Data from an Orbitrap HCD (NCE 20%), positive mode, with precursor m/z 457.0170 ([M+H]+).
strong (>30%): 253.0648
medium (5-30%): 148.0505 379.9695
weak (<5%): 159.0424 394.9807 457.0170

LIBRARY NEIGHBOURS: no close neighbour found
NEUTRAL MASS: 456.0095
FORMULA: C16H14FIN4O3
PRECURSOR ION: C16H15FIN4O3+
FRAGMENTS: 394.9807 C14H9FIN4O+, 379.9695 C14H8FIN3O+, 148.0505 C7H6N3O+
CLASS: Organoheterocyclic compounds / Imidazopyridines
SMILES: O=C(NOCCO)c1ccc2cncn2c1Nc1ccc(I)cc1F
